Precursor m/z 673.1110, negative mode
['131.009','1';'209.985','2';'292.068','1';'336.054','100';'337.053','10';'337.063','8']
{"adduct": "[2M-H]-", "formula": "C13H14F3NO4S", "instrument": "Bruker timsTOF Pro 2", "collision_energy": "40 eV", "ccs": "233.1"}
